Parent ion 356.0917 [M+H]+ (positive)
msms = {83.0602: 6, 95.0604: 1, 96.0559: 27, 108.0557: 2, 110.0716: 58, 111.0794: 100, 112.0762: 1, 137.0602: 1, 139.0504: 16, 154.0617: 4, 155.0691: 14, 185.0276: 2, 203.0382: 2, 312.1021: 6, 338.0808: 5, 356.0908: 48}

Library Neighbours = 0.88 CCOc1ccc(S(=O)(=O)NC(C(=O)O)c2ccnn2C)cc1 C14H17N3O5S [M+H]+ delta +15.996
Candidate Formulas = C14H17N3O6S (+1.7 ppm), C23H14FNS (+3.7 ppm), C10H19FN5O4PS (-9.9 ppm); 114 CHNOPSFCl formulas within 10 ppm
Formula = C14H17N3O6S
Neutral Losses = H2O (water) to 338.0808, CO2 (carbon dioxide) to 312.1021
Groups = carboxylic acid, methoxy, sulfonamide, benzene ring, pyrazole
Smiles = COc1cc(OC)cc(S(=O)(=O)NC(C(=O)O)c2ccnn2C)c1
Instrument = Bruker timsTOF Pro 2
Collision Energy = 20 eV
Ccs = 183.5
